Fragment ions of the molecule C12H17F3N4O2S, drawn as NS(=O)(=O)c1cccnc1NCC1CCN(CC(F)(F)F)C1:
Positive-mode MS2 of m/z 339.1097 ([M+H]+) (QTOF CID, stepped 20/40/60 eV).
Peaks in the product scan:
[78.0341,5%] = C5H4N+
[80.0495,3%] = C5H6N+
[93.0451,8%] = C5H5N2+
[105.0450,3%] = C6H5N2+
[107.0605,3%] = C6H7N2+
[110.0214,7%] = C3H3F3N+
[112.0371,5%] = C3H5F3N+
[138.0530,5%] = C5H7F3N+
[144.0661,3%]
[146.0846,4%]
[157.0070,5%] = C5H5N2O2S+
[159.0921,5%] = C10H11N2+
[164.0689,31%] = C7H9F3N+
[166.0845,16%] = C7H11F3N+
[186.0339,4%] = C6H8N3O2S+
[339.1100,100%] = C12H18F3N4O2S+
